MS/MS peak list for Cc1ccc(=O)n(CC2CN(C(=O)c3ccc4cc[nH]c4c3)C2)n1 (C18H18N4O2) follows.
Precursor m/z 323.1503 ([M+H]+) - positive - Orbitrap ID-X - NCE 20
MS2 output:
S 30-100%: 144.0443 [C9H6NO+] 181.0972 323.1501 [C18H19N4O2+] | M 5-30%: 163.0866 [C9H11N2O+] | W 0-5%: 151.0866 [C8H11N2O+] 213.1024 [C13H13N2O+]
